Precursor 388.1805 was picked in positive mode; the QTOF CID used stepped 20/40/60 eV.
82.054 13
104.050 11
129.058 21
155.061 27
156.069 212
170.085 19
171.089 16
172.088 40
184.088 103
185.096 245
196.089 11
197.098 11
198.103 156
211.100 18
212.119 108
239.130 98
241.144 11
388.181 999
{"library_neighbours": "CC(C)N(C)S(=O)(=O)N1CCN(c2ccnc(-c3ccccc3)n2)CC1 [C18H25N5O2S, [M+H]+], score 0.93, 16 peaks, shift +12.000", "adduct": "[M+H]+", "formula": "C19H25N5O2S", "fragments": "212.119 C13H14N3+; 198.103 C12H12N3+; 156.069 C10H8N2+", "groups": "sulfonamide; benzene ring; piperidine; piperazine; pyrimidine", "smiles": "O=S(=O)(N1CCCCC1)N1CCN(c2ccnc(-c3ccccc3)n2)CC1", "name": "2-phenyl-4-[4-(piperidine-1-sulfonyl)piperazin-1-yl]pyrimidine"}
